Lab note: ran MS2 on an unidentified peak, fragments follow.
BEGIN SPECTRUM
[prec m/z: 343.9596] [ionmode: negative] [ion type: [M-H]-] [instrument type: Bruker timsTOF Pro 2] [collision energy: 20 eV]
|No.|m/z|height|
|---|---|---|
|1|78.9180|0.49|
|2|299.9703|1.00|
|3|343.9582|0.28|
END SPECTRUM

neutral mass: 344.9670
precursor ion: C12H11BrNO4S-
fragments: 299.9703 C11H11BrNO2S-, 78.9180 Br-
neutral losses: CO2 (carbon dioxide) to 299.9703
diagnostic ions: 78.9180 = bromide
formula: C12H12BrNO4S
rdbe: 7
groups: carboxylic acid, sulfonamide, benzene ring, aryl bromide
smiles: O=C(O)c1cc(Br)cc(S(=O)(=O)NC2C=CCC2)c1
name: 3-bromo-5-[(cyclopent-2-en-1-yl)sulfamoyl]benzoic acid
